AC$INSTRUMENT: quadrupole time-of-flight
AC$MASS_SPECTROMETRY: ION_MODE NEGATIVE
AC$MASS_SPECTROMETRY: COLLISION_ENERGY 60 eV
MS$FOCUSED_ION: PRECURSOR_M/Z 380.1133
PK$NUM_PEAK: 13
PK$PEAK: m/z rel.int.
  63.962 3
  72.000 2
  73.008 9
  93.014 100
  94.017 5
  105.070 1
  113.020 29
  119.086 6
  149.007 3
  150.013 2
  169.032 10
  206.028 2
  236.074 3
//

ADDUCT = [M-H]-
PRECURSOR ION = C19H20F2NO3S-
FRAGMENTS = 169.032 C8H9O2S-; 149.007 C8H5OS-; 113.020 C6H3F2-; 93.014 C6H2F-; 73.008 C6H-
FORMULA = C19H21F2NO3S
GROUPS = sulfonamide; benzene ring; aryl fluoride
SMILES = CCc1ccccc1S(=O)(=O)NC1(c2ccc(F)cc2F)CCOCC1
NAME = N-[4-(2,4-difluorophenyl)oxan-4-yl]-2-ethylbenzene-1-sulfonamide
